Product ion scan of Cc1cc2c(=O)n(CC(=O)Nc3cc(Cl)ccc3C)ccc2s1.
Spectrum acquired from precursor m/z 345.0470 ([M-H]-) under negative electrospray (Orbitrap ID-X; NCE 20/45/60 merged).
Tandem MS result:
# M/Z, I(rel)
41.9980, 5
117.0339, 41
120.0447, 6
140.0264, 5
144.0448, 11
161.0239, 100
164.0167, 31
178.0326, 18
345.0457, 69
